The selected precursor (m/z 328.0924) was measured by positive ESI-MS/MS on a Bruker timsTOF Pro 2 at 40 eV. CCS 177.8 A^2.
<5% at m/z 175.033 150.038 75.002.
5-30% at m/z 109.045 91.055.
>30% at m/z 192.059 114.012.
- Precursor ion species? [M+H]+
- What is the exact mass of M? 327.0842
- Precursor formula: C17H15FN3OS+
- Fragment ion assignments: 192.059 C9H10N3S+, 114.012 C3H4N3S+, 109.045 C7H6F+
- Write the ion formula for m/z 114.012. C3H4N3S+
- Seeing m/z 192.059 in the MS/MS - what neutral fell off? C8H5FO
- Identify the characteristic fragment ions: 109.045 = fluorobenzyl; 91.055 = benzyl/tropylium
- Assigned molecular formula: C17H14FN3OS
- Compute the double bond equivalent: 12
- Substructure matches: amide; benzene ring; aryl fluoride
- Proposed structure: c1(F)cccc(CC(=O)Nc2nnc(Cc3ccccc3)s2)c1
